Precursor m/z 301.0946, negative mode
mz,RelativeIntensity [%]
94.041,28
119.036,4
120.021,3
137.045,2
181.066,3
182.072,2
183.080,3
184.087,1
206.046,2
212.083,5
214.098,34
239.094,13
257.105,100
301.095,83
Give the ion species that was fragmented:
[M-H]-
Exact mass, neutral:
302.1015
Provide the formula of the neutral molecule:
C14H14N4O4
Which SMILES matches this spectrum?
COCc1cc(NC(=O)c2nccnc2N)cc(C(=O)O)c1
MS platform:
Bruker timsTOF Pro 2
Collision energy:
20/40/60 eV combined
CCS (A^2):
182.6
